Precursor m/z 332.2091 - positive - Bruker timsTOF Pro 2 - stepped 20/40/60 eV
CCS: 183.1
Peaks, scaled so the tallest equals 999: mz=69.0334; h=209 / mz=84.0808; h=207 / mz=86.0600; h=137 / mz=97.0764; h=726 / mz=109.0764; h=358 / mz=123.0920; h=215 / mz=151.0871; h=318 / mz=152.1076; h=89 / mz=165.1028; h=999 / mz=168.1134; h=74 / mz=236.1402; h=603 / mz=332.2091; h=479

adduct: [M+H]+
fragments: 236.1402 C12H18N3O2+; 165.1028 C9H13N2O+; 97.0764 C5H9N2+
formula: C17H25N5O2
rdbe: 8
smiles: Cc1cc(C)n(C(C)CC(=O)NC2(c3noc(C)n3)CCCC2)n1
